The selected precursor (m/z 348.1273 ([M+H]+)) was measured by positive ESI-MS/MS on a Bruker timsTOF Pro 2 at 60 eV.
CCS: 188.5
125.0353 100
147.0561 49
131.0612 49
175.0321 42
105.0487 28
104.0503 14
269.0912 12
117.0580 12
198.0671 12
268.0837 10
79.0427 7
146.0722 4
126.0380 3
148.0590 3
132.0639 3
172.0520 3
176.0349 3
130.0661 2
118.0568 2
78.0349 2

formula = C16H15F2N5O2
fragments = 268.0837 C13H10N5O2+, 131.0612 C5H8FN2O+
groups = pyridine; pyrazole
smiles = Cn1nc(-c2nc(C3(c4ccncc4)CCC3)no2)cc1OC(F)F
